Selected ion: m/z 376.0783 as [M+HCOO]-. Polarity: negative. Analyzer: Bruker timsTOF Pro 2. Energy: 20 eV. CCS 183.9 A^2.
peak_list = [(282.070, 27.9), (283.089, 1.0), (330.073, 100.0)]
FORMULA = C15H19ClFNO2S
FRAGMENTS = 330.073 C15H18ClFNO2S-, 282.070 C14H14ClFNO2-
GROUPS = amide, thioether, benzene ring, aryl fluoride, aryl chloride
NAME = rac-N-[(2R,3S)-2-(4-chloro-3-fluorophenyl)oxolan-3-yl]-3-(methylsulfanyl)butanamide
SMILES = CSC(C)CC(=O)NC1CCOC1c1ccc(Cl)c(F)c1
